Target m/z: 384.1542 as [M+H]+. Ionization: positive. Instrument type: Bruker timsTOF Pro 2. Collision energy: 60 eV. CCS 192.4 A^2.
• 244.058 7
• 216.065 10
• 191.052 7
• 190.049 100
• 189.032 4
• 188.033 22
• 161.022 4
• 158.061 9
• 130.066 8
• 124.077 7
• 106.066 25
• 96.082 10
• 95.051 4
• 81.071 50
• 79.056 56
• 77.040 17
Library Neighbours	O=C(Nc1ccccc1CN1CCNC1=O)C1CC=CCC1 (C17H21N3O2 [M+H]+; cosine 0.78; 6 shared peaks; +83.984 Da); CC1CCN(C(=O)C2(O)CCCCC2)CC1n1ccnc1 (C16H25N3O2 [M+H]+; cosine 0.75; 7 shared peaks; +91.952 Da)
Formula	C18H20F3N3O3
Precursor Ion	C18H21F3N3O3+
Groups	lactam, urea, benzene ring, piperidine, trifluoromethyl
Name	N-{2-oxo-1-[3-(trifluoromethoxy)phenyl]pyrrolidin-3-yl}-3-azabicyclo[4.1.0]heptane-3-carboxamide
Smiles	O=C(NC1CCN(c2cccc(OC(F)(F)F)c2)C1=O)N1CCC2CC2C1
